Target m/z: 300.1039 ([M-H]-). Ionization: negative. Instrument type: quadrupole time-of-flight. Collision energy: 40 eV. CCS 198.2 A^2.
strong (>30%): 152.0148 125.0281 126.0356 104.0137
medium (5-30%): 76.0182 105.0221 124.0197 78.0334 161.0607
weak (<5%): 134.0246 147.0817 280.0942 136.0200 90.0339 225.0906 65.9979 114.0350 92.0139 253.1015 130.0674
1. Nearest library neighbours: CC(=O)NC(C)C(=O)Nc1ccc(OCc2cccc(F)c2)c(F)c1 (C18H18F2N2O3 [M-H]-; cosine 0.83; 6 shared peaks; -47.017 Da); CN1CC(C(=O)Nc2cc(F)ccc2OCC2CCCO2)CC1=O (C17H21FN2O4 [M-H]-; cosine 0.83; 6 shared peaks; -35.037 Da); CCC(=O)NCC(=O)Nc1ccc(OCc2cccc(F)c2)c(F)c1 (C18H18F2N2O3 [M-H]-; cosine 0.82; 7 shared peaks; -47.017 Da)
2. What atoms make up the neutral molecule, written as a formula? C17H16FNO3
3. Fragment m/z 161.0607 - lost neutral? C7H6FNO
4. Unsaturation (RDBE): 10
5. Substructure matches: amide; phenol; benzene ring; aryl fluoride
6. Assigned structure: Cc1cc2c(cc1C)C(C(=O)Nc1ccc(O)cc1F)CO2
